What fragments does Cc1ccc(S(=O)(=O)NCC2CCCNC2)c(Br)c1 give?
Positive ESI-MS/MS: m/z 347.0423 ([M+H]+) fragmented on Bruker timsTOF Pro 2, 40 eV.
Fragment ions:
347.042=17 (C13H20BrN2O2S+)
234.923=18
232.929=11 (C7H6BrO2S+)
198.971=8
168.965=12 (C7H6Br+)
111.092=7 (C6H11N2+)
98.097=100 (C6H12N+)
96.082=9 (C6H10N+)
82.065=26 (C5H8N+)
70.066=11 (C4H8N+)
69.071=8 (C5H9+)
